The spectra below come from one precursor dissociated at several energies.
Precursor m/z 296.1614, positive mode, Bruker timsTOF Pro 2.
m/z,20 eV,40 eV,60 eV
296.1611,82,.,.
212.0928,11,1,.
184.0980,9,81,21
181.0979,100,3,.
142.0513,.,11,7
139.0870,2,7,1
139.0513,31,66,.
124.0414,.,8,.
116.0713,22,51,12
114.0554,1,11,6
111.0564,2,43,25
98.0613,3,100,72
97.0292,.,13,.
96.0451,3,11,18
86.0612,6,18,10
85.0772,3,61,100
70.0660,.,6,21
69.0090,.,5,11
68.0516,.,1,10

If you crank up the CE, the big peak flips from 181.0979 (C9H13N2O2+) to 85.0772 (C4H9N2+).
1. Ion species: [M+H]+
2. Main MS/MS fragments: 184.0980 C9H14NO3+; 181.0979 C9H13N2O2+; 142.0513 C6H8NO3+; 139.0513 C6H7N2O2+; 116.0713 C5H10NO2+; 114.0554 C5H8NO2+; 111.0564 C5H7N2O+; 98.0613 C5H8NO+
3. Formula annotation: C14H21N3O4
4. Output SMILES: c1(CCCC(=O)N2CCC(C(=O)O)C2)nc(CCC)no1
